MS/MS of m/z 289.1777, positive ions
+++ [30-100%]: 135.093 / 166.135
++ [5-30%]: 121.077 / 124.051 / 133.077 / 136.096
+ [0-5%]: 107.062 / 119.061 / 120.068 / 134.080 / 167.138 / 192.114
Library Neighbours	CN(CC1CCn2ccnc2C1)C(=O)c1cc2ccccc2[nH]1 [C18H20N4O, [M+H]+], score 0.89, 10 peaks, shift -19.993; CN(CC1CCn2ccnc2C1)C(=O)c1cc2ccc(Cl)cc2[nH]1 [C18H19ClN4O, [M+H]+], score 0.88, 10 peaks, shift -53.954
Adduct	[M+H]+
Candidate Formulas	C14H20N6O (+2.0 ppm), C13H24F4O2 (-2.8 ppm), C16H26F2S (-6.6 ppm), C18H24O3 (-7.4 ppm); 15 CHNOPSFCl formulas within 10 ppm
Formula	C14H20N6O
Fragments	166.135 C9H16N3+; 135.093 C8H11N2+; 124.051 C5H6N3O+
Smiles	CN(CC1CCn2ccnc2C1)C(=O)Nc1ccn(C)n1
Name	3-({5H,6H,7H,8H-imidazo[1,2-a]pyridin-7-yl}methyl)-3-methyl-1-(1-methyl-1H-pyrazol-3-yl)urea
Instrument	Bruker timsTOF Pro 2
Collision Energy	40 eV
Ccs	161.7
